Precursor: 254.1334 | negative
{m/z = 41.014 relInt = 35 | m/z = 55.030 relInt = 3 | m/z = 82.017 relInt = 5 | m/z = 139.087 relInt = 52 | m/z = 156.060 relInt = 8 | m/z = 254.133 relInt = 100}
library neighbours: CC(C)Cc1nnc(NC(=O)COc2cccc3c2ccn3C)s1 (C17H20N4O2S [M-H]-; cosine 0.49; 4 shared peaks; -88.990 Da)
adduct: [M-H]-
neutral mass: 255.1405
formula: C12H21N3OS
precursor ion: C12H20N3OS-
smiles: CC(C)(C)c1nsc(NCC2(O)CCCC2)n1
instrument: Orbitrap ID-X, MSn scans merged into one pseudo-MS2
collision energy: merged NCE 20/40/45/60
